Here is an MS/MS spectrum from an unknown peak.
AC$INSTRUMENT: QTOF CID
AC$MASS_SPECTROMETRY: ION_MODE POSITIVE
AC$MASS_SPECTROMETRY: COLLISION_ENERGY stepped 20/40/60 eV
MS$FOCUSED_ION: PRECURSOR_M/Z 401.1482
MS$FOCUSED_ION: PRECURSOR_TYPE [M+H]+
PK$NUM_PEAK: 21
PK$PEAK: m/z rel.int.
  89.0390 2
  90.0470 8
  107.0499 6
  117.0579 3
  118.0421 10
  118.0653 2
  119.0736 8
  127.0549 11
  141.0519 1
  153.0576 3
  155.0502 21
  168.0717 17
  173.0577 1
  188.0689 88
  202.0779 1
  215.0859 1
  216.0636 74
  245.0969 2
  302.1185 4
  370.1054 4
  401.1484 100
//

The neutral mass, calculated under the [M+H]+ assumption, is 401.1482 - 1.0073 = 400.1409 Da.
Searched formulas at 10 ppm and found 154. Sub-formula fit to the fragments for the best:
C17H17FN8O3 +0.4 ppm, 100%
C18H21N6O3P -0.9 ppm, 100%
C15H19F3N8S +0.9 ppm, 100%
C19H21ClN6O2 -1.3 ppm, 100%
C22H19F3N2O2 +2.7 ppm, 100%
C17H17FN8O3 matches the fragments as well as C22H19F3N2O2; still, the formula is C22H19F3N2O2 (+2.7 ppm, RDBE 13).
Peak-by-peak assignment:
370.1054 C21H15F3NO2+, loss of methylamine (CH5N)
302.1185 C20H16NO2+, loss of C2H4F3N
216.0636 C10H9F3NO+, loss of C12H11NO
188.0689 C9H9F3N+, loss of C13H11NO2
90.0470 C7H6+, loss of C15H14F3N2O2
Best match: CN(Cc1ccc(C(=O)NCC(F)(F)F)cc1)C(=O)c1ccc2ccccc2c1 [C22H19F3N2O2]
